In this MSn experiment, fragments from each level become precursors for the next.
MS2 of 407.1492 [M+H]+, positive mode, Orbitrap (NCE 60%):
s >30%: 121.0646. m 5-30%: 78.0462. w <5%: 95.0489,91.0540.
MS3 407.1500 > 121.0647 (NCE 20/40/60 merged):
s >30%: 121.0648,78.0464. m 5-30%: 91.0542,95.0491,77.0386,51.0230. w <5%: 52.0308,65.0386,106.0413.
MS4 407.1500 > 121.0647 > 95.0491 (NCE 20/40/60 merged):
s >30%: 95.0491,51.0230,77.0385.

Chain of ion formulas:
C24H23O6+ -(C16H14O5)-> C8H9O+ -(C2H2)-> C6H7O+
{"formula": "C24H22O6", "smiles": "COc1ccc(COc2cc3oc(=O)c4cc(C(C)O)ccc4c3cc2OC)cc1", "name": "Palomid 529"}
